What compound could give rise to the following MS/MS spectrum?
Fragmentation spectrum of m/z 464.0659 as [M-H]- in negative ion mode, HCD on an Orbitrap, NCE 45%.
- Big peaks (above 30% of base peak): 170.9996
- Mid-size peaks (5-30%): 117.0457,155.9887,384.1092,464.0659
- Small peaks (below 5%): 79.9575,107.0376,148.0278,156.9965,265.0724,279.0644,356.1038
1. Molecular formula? C21H15N5O6S
2. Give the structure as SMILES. O=c1c(N=Nc2ccc(S(=O)(=O)O)cc2)c(-c2ccc([N+](=O)[O-])cc2)[nH]n1-c1ccccc1
3. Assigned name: PHPS1
